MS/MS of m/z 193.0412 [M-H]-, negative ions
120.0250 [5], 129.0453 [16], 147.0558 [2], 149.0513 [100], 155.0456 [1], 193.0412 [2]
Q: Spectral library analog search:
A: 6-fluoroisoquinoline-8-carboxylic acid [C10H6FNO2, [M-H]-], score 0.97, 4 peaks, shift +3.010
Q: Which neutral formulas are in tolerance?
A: C4H8ClFN6 (+0.9 ppm), C12H6N2O (+2.4 ppm), C9H7FN2O2 (-3.5 ppm)
Q: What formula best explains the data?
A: C9H7FN2O2
Q: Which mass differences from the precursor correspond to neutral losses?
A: CO2 (carbon dioxide) to 149.0513
Q: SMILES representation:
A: Cn1ncc2ccc(F)c(C(=O)O)c21
Q: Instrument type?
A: Orbitrap ID-X
Q: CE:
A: NCE 15
